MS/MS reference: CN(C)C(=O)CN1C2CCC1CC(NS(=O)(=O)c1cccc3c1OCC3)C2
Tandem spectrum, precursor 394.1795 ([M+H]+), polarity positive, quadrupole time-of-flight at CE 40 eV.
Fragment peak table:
mz         abundance  ion
394.1811   28         C19H28N3O4S+
321.1276   68         C16H21N2O3S+
240.0695   4          C11H14NO3S+
195.1501   4          C11H19N2O+
183.0118   12         C8H7O3S+
169.1343   7          C9H17N2O+
122.0973   7          C8H12N+
119.0499   2          C8H7O+
96.0816    4          C6H10N+
82.0660    100        C5H8N+
CCS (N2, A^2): 197.8
